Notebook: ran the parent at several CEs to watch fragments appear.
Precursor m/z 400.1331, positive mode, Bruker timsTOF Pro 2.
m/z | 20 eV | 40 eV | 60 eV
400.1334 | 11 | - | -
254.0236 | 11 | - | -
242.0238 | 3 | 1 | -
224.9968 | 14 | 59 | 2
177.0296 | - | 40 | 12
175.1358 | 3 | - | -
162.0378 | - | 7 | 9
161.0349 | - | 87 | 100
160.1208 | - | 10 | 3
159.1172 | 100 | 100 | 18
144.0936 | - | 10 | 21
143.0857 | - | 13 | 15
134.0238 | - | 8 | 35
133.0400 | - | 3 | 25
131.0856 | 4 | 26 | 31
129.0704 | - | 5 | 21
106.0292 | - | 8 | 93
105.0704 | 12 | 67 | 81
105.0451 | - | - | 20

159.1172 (C12H15+) rules the low-energy spectrum, and 161.0349 (C8H5N2O2+) rules the high-energy one.
Question: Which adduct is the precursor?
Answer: [M+H]+
Question: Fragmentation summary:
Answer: 224.9968 C8H5N2O4S+; 161.0349 C8H5N2O2+; 159.1172 C12H15+; 144.0936 C11H12+; 143.0857 C11H11+; 133.0400 C7H5N2O+; 131.0856 C10H11+; 129.0704 C10H9+
Question: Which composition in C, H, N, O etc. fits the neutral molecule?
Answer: C20H21N3O4S
Question: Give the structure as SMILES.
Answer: Cc1ccc(C2CCCCN2S(=O)(=O)c2ccc3[nH]c(=O)[nH]c(=O)c3c2)cc1
Question: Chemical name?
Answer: 6-{[2-(4-methylphenyl)piperidin-1-yl]sulfonyl}-1,2,3,4-tetrahydroquinazoline-2,4-dione
